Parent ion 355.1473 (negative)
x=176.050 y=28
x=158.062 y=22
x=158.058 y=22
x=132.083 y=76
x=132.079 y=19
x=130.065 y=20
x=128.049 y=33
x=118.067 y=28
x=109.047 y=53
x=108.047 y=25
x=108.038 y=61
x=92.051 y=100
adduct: [M-H]-
candidate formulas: C17H22F2N2O4 (-0.5 ppm), C20H21FN2O3 (+2.7 ppm), C16H20N8S (+4.0 ppm), C18H21ClN6 (+8.3 ppm), C10H22ClF5N6 (+8.7 ppm); 69 CHNOPSFCl formulas within 10 ppm
formula: C20H21FN2O3
fragments: 130.065 C9H8N-, 128.049 C9H6N-, 109.047 C7H6F-, 108.038 C7H5F-, 92.051 C6H6N-
groups: carboxylic acid, lactam, tertiary amine, benzene ring, aryl fluoride
smiles: CCN(Cc1ccc(C(=O)O)cc1F)C1CCN(c2ccccc2)C1=O
instrument: Bruker timsTOF Pro 2
collision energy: 60 eV
ccs: 192.2
